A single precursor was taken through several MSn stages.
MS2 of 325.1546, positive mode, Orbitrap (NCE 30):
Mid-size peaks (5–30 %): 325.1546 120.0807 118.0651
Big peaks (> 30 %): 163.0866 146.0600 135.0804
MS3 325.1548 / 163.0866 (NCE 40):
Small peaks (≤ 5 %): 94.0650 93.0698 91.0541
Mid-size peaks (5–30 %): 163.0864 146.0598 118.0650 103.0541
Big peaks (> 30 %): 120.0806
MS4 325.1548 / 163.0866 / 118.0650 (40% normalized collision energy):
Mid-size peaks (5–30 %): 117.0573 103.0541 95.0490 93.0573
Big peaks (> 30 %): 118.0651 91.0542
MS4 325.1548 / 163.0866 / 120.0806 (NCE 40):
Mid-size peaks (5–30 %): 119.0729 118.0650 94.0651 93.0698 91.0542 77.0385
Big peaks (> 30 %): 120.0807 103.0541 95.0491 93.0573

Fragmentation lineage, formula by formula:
C19H21N2O3+, minus C10H10O2 gives C9H11N2O+, minus CH3NO gives C8H8N+
C19H21N2O3+, minus C10H10O2 gives C9H11N2O+, minus CHNO gives C8H10N+
adduct	[M+H]+
formula	C19H20N2O3
smiles	COc1cc(CC(=O)Nc2cccc3c2CCNC3=O)ccc1C
